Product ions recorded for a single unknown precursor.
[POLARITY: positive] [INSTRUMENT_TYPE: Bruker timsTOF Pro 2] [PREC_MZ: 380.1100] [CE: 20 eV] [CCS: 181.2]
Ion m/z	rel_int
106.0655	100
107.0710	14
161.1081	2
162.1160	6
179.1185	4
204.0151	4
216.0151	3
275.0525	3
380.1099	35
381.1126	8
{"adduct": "[M+H]+", "formula": "C17H21N3O3S2", "smiles": "CC(=O)NCc1ccc(S(=O)(=O)N(C2CC2)C(C)c2ccccn2)s1"}
